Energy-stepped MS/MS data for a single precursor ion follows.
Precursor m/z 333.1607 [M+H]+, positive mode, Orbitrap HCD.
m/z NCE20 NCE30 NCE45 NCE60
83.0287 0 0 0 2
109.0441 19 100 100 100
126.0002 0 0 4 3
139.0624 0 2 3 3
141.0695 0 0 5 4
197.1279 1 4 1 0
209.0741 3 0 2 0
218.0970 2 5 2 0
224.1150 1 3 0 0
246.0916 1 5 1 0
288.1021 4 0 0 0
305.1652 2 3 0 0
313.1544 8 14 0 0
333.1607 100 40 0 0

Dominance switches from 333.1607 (C18H22FN2O3+) to 109.0441 (C7H6F+) across the collision energy range.
{"formula": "C18H21FN2O3", "smiles": "Cc1cc(=O)c(OCc2ccccc2F)cn1CC(=O)NC(C)C"}
